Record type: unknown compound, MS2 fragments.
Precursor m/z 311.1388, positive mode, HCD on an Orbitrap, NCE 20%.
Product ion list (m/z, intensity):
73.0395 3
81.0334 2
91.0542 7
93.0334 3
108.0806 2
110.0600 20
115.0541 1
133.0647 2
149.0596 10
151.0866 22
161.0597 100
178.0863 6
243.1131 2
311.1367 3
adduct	[M+H]+
formula	C18H18N2O3
smiles	N(Cc1ccccc1)C(=O)NCC(c1ccco1)c1ccco1
